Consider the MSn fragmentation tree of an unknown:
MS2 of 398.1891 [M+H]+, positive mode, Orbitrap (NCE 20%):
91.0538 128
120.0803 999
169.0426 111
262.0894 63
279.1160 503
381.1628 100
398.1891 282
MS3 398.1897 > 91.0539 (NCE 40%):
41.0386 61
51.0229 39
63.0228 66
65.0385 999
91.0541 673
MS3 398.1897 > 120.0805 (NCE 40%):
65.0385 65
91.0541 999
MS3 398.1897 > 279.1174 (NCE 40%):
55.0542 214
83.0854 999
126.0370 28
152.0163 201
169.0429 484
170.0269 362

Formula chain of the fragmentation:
C22H28N3O2S+ -(C15H21N3O2S)-> C7H7+
C22H28N3O2S+ -(C14H18N2O2S)-> C8H10N+
{"formula": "C22H27N3O2S", "smiles": "NC(=O)c1c(NC(=O)C2CCCCC2)sc2c1CCN(Cc1ccccc1)C2"}
